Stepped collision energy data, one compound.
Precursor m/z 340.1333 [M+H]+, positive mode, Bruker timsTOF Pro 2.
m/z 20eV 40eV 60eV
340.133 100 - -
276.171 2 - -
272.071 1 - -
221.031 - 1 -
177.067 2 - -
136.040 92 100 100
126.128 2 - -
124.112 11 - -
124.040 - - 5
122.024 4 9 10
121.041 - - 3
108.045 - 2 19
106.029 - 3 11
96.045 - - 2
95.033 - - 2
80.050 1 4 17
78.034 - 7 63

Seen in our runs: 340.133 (C15H22N3O4S+) tops the low-energy scan, 136.040 (C7H6NO2+) tops the high-energy scan.
- MS2 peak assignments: 136.040 C7H6NO2+; 108.045 C6H6NO+; 106.029 C6H4NO+; 80.050 C5H6N+; 78.034 C5H4N+
- What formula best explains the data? C15H21N3O4S
- Which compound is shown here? N-cyclopentyl-1-(2-methoxypyridine-3-carbonyl)azetidine-3-sulfonamide
- Please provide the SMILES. COc1ncccc1C(=O)N1CC(S(=O)(=O)NC2CCCC2)C1
